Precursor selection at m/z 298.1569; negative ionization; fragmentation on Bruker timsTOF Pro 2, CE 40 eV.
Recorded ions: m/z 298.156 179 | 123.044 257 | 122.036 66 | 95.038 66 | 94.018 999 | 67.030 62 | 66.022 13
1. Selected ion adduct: [M-H]-
2. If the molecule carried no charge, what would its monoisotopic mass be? 299.1634
3. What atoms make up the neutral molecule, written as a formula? C17H21N3O2
4. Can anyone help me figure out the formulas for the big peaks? 123.044 C7H7O2-; 122.036 C5H4N3O-; 94.018 C4H2N2O-; 67.030 C3H3N2-
5. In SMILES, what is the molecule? Cc1ccccc1C1(CNC(=O)c2cn[nH]c2)CCOCC1
